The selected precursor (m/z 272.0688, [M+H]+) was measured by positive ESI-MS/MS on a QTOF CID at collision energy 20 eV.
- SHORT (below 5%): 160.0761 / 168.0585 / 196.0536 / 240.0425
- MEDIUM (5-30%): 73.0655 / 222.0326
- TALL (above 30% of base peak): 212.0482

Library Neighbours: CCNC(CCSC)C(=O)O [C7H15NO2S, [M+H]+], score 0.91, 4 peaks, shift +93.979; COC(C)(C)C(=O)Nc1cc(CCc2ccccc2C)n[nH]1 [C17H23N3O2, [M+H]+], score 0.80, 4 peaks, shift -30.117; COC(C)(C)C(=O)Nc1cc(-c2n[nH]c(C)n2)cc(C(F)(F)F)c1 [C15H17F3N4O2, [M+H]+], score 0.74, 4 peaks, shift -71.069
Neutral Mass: 271.0611
Candidate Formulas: C11H14FN3S2 (+0.8 ppm), C12H14ClNO4 (+1.4 ppm), C8H15FNO6P (-2.1 ppm), C9H15ClFNO5 (-2.8 ppm), C10H11ClFN5O (-7.7 ppm); 30 CHNOPSFCl formulas within 10 ppm
Formula: C12H14ClNO4
Smiles: COC(C)(C)C(=O)Nc1ccc(Cl)c(C(=O)O)c1
Name: 2-chloro-5-(2-methoxy-2-methylpropanamido)benzoic acid
